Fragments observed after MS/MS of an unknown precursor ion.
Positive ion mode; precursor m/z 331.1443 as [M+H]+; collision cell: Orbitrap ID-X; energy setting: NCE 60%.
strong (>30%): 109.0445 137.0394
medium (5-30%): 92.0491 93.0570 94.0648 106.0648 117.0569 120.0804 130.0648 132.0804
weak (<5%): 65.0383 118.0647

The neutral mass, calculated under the [M+H]+ assumption, is 331.1443 - 1.0073 = 330.1370 Da.
Of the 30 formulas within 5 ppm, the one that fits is C18H19FN2O3 (-2.9 ppm, RDBE 10).
Observed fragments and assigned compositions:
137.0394 C8H6FO+, loss of C10H14N2O2
132.0804 C9H10N+, loss of C9H10FNO3
120.0804 C8H10N+, loss of C10H10FNO3
117.0569 C8H7N+, loss of C10H13FNO3
109.0445 C7H6F+, loss of C11H14N2O3; fluorobenzyl
94.0648 C6H8N+, loss of C12H12FNO3
92.0491 C6H6N+, loss of C12H14FNO3
Fragment-to-structure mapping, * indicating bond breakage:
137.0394 *C1Cc2cc(F)ccc2O1
132.0804 *CC(C*)Cc1cccnc1
109.0445 *Cc1cc(F)ccc1*
94.0648 *Cc1cccnc1
The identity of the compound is O=C(NCC(CO)Cc1cccnc1)C1Cc2cc(F)ccc2O1, formula C18H19FN2O3.
